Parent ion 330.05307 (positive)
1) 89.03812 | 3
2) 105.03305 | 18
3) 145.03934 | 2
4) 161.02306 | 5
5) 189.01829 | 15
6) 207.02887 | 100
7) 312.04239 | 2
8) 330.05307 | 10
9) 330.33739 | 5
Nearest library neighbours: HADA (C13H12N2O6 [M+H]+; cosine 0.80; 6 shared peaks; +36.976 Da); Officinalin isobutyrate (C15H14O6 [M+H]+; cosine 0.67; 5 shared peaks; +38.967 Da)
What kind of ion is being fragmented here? [M+H]+
Candidate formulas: C7H16Cl2F3N5S (+0.7 ppm), C17H12ClNO4 (+0.9 ppm), C18H7F4NO (-1.8 ppm), C10H9ClF5N5 (-2.6 ppm); 40 CHNOPSFCl formulas within 5 ppm
Which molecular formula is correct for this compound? C17H12ClNO4
What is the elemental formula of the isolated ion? C17H13ClNO4+
Major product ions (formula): 189.01829 C10H5O4+; 161.02306 C9H5O3+
Annotated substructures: amide; phenol; benzene ring; aryl chloride
Give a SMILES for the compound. Cc1ccc(Cl)cc1NC(=O)c1cc2ccc(O)cc2oc1=O
Which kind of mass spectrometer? Orbitrap ID-X
Which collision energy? merged NCE 15/20/60
